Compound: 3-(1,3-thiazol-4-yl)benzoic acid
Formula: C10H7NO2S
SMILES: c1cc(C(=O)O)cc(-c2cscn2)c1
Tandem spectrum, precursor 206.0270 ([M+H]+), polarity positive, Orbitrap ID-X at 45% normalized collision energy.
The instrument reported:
206.027	144	C10H8NO2S+
188.016	177	C10H6NOS+
162.037	339	C9H8NS+
161.005	45
160.021	229	C9H6NS+
135.026	653
134.018	80
133.011	30
91.054	999
